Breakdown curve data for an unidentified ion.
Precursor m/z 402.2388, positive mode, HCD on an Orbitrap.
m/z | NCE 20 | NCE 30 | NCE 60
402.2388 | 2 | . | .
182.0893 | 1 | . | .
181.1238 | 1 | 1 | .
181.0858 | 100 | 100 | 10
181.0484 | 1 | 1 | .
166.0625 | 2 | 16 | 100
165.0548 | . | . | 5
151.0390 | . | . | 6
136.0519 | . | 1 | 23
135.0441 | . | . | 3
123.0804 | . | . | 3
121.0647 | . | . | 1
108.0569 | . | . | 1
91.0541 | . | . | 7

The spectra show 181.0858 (C10H13O3+) as the strongest signal at low energy, with 166.0625 (C9H10O3+) taking its place at high energy.
adduct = [M+H]+
fragments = 181.0858 C10H13O3+, 166.0625 C9H10O3+, 136.0519 C8H8O2+
formula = C22H31N3O4
smiles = COc1ccc(CN2CCN(C(=O)Cn3c(C)ccc3C)CC2)c(OC)c1OC
